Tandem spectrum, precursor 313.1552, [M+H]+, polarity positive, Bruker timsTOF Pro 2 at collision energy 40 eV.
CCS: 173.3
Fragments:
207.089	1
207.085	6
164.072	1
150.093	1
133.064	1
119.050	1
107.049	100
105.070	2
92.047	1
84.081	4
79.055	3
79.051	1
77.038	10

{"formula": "C18H20N2O3", "precursor_ion": "C18H21N2O3+", "fragments": "107.049 C7H7O+, 79.055 C6H7+, 77.038 C6H5+", "groups": "phenol; urea; benzene ring", "smiles": "CN(Cc1cccc(O)c1)C(=O)NCC1Cc2ccccc2O1"}
